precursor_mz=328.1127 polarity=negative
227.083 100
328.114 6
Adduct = [M-H]-
Candidate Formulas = C8H21FN7O2PS (+0.2 ppm), C17H19N3O2S (+0.5 ppm), C16H21ClFNO3 (+1.8 ppm); 26 CHNOPSFCl formulas within 5 ppm
Formula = C17H19N3O2S
Smiles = CCCc1nnc(NC(=O)c2oc3cc(C)c(C)cc3c2C)s1
Name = 3,5,6-trimethyl-N-(5-propyl-1,3,4-thiadiazol-2-yl)-1-benzofuran-2-carboxamide
Instrument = Orbitrap ID-X
Collision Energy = 45% (normalized)
